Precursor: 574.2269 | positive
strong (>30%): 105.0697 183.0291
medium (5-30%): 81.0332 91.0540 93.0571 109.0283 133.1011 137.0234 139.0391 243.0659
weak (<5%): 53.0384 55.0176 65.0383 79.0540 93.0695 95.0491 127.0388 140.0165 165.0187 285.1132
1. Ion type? [M+H]+
2. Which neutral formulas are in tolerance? C24H37FN5O6PS (+1.8 ppm), C33H35NO6S (+1.9 ppm), C16H42ClFN9O4PS2 (-2.6 ppm), C39H28FN3O (-3.5 ppm), C26H36ClN9S2 (-4.8 ppm); 253 CHNOPSFCl formulas within 5 ppm
3. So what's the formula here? C33H35NO6S
4. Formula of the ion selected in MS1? C33H36NO6S+
5. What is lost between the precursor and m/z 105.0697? C25H27NO6S
6. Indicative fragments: 91.0540 = benzyl/tropylium
7. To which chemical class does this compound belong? Anilides
8. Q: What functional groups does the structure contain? amide, sulfone, phenol, benzene ring
9. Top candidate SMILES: CC(C)c1ccccc1Cc1cc(C(=O)Nc2ccc(S(=O)(=O)c3ccccc3C(C)(C)C)cc2)c(O)c(O)c1O
10. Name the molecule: TW-37
11. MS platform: Orbitrap ID-X
12. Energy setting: 60% (normalized)
